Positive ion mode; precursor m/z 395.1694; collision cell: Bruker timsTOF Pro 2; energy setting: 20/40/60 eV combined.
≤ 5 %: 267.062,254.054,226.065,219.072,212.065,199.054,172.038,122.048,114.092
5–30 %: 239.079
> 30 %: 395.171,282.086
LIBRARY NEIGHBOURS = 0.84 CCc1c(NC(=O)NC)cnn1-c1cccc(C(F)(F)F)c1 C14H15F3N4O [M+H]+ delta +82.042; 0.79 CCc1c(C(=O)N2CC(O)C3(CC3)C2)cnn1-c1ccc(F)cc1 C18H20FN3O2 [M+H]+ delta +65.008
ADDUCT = [M+H]+
FORMULA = C19H21F3N4O2
RDBE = 10
GROUPS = urea, benzene ring, pyrazole, trifluoromethyl
SMILES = CCc1c(NC(=O)N2CC3(CCOC3)C2)cnn1-c1cccc(C(F)(F)F)c1
